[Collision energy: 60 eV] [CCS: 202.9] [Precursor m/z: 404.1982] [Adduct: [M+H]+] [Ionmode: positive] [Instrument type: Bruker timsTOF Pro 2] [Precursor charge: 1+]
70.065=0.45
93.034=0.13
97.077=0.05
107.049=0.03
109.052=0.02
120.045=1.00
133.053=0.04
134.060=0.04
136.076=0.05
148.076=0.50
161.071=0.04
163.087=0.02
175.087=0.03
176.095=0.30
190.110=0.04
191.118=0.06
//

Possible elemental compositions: C21H32ClF2NS (-0.7 ppm), C24H25N3O3 (+3.3 ppm), C15H31ClFN3O6 (+5.9 ppm), C18H36ClF2NS2 (-9.1 ppm); 98 CHNOPSFCl formulas within 10 ppm. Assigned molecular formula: C24H25N3O3. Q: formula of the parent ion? C24H26N3O3+. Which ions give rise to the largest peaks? 191.118 C11H15N2O+; 176.095 C10H12N2O+; 148.076 C9H10NO+; 136.076 C8H10NO+; 120.045 C7H6NO+; 97.077 C5H9N2+; 93.034 C6H5O+; 70.065 C4H8N+. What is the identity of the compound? 2-[4-(4-hydroxyphenyl)piperazin-1-yl]-N-(2-phenoxyphenyl)acetamide. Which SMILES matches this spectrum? O=C(CN1CCN(c2ccc(O)cc2)CC1)Nc1ccccc1Oc1ccccc1.
